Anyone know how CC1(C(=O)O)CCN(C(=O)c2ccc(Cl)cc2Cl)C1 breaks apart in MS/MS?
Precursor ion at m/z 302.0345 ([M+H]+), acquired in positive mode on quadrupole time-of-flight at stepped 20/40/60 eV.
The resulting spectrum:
108.9844: 11 (C6H2Cl+)
144.9614: 29 (C6H3Cl2+)
172.9571: 100 (C7H3Cl2O+)
256.0296: 8 (C12H12Cl2NO+)
302.0353: 19 (C13H14Cl2NO3+)
